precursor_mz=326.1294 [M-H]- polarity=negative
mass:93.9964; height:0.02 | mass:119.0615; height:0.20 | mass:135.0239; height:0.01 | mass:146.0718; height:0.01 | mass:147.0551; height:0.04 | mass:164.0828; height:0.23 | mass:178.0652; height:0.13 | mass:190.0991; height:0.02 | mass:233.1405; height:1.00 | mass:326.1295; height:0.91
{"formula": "C13H21N5O3S", "fragments": "233.1405 C12H17N4O-, 178.0652 C5H12N3O2S-, 164.0828 C8H10N3O-, 147.0551 C8H7N2O-, 119.0615 C7H7N2-", "smiles": "CNS(=O)(=O)N1CCN(C(=O)C2CCc3cn[nH]c3C2)CC1", "instrument": "Bruker timsTOF Pro 2", "collision_energy": "20/40/60 eV combined", "ccs": "182.3"}
